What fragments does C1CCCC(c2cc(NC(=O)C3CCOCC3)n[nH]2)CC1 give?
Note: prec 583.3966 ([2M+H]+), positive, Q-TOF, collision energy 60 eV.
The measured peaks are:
Peak m/z;intensity;assignment
180.1498;100;C10H18N3+
190.1360;7;
192.1497;5;C11H18N3+
274.1914;7;C16H24N3O+
292.2032;17;C16H26N3O2+
